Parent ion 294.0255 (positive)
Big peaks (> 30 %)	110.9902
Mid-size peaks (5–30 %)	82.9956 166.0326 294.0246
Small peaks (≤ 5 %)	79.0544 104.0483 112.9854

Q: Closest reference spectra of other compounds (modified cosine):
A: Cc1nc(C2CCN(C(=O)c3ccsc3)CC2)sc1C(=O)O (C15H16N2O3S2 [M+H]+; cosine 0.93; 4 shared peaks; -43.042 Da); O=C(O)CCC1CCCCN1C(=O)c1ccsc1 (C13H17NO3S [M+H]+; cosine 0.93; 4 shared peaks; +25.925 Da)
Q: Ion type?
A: [M+H]+
Q: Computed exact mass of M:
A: 293.0180
Q: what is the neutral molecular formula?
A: C13H11NO3S2
Q: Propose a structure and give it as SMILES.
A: O=C(Nc1sc2c(c1C(=O)O)CCC2)c1ccsc1
Q: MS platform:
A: Bruker timsTOF Pro 2
Q: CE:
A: stepped 20/40/60 eV
Q: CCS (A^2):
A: 159.1
